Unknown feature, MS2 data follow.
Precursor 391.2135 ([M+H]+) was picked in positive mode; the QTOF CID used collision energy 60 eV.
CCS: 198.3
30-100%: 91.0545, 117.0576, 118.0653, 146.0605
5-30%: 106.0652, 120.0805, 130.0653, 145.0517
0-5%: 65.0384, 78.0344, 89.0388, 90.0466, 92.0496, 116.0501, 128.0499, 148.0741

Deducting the [M+H]+ adduct from the precursor gives 391.2135 - 1.0073 = 390.2062 Da.
Elemental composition C23H26N4O2 (+1.7 ppm, RDBE 13), picked from 77 formulas within 10 ppm.
Going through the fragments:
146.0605 C9H8NO+, loss of C14H19N3O
120.0805 C8H10N+, loss of C15H17N3O2
118.0653 C8H8N+, loss of C15H19N3O2
117.0576 C8H7N+, loss of C15H20N3O2
106.0652 C7H8N+, loss of C16H19N3O2
Identified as (2S)-1,4-bis(2-cyclopropylpyridine-3-carbonyl)-2-methylpiperazine (C23H26N4O2); SMILES: CC1CN(C(=O)c2cccnc2C2CC2)CCN1C(=O)c1cccnc1C1CC1
